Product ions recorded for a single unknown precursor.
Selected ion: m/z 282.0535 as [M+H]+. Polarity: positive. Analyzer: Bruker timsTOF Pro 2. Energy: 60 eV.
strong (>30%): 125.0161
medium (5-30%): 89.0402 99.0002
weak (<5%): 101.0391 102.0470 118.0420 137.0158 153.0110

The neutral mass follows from [M+H]+ as 282.0535 - 1.0073 = 281.0462 Da.
Against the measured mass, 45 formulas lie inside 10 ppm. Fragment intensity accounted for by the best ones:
C14H8ClN5 -2.1 ppm, 100%
C13H12ClNO4 +2.6 ppm, 100%
C12H7N7S -7.6 ppm, 100%
Coverage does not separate C13H12ClNO4 from C14H8ClN5; the formula is C13H12ClNO4 (+2.6 ppm, RDBE 8).
Interpretation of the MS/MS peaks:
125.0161 C7H6Cl+, loss of C6H7NO4; chlorobenzyl
102.0470 C8H6+, loss of C5H7ClNO4
101.0391 C8H5+, loss of C5H8ClNO4
99.0002 C5H4Cl+, loss of C8H9NO4
89.0402 C7H5+, loss of C6H8ClNO4
Output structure O=C(NC1(C(=O)O)CC1)C1Cc2cc(Cl)ccc2O1, formula C13H12ClNO4.
A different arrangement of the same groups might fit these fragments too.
